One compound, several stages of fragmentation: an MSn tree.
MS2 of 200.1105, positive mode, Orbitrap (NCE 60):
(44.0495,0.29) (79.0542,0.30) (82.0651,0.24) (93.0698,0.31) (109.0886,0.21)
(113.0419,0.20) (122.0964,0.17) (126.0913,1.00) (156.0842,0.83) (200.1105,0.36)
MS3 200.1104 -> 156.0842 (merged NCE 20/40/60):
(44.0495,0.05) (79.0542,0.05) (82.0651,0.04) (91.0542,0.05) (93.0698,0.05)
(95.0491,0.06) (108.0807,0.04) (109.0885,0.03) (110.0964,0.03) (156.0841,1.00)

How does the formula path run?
C10H18NOS+ -(C2H4O)-> C8H14NS+
What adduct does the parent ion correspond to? [M+H]+. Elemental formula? C10H17NOS. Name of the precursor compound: Cevimeline. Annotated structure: CC1OC2(CS1)CN1CCC2CC1.
